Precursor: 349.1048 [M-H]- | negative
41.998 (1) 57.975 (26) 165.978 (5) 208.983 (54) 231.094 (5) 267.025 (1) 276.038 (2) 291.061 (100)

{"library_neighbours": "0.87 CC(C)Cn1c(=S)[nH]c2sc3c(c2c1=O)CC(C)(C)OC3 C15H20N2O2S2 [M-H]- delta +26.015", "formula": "C17H22N2O2S2", "rdbe": "8", "smiles": "CC1(C)Cc2c(sc3[nH]c(=S)n(C4CCCCC4)c(=O)c23)CO1", "instrument": "Orbitrap ID-X", "collision_energy": "NCE 45%"}
